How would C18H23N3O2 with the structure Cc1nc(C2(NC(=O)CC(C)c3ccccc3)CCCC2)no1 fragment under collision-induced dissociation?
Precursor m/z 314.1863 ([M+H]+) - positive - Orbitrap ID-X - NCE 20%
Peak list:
TALL: 151.0864 [C8H11N2O+] / 168.1130 [C8H14N3O+] | MEDIUM: 84.0807 [C5H10N+] / 105.0698 [C8H9+] / 109.0759 [C6H9N2+] / 164.1069 [C10H14NO+] | SHORT: 314.1858 [C18H24N3O2+]
